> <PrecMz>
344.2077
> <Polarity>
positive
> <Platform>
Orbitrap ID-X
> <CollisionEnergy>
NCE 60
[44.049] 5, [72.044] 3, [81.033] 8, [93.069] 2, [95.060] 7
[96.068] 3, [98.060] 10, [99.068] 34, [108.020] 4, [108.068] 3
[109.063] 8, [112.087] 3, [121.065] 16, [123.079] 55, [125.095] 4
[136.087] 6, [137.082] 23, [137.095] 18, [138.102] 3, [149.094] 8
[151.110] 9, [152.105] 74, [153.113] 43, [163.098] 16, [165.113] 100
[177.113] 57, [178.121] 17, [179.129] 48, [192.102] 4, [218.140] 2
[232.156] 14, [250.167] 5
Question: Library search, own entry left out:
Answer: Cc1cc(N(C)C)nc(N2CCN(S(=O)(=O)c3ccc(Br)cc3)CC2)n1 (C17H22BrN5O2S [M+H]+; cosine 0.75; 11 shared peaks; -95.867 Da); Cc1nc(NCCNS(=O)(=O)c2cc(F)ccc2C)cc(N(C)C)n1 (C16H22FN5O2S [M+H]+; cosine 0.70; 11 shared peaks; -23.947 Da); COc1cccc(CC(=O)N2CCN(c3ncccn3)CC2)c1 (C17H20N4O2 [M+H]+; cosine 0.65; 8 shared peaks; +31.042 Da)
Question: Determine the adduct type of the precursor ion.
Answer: [M+H]+
Question: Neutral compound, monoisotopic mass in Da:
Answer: 343.2008
Question: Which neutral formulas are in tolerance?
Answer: C18H33NOS2 (+0.2 ppm), C18H25N5O2 (-1.2 ppm), C13H28F3N5S (-3.9 ppm); 15 CHNOPSFCl formulas within 5 ppm
Question: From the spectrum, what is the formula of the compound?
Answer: C18H25N5O2
Question: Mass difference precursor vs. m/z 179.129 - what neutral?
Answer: C9H11NO2
Question: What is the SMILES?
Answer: Cc1nc(NCCNC(=O)C(C)Oc2ccccc2)cc(N(C)C)n1
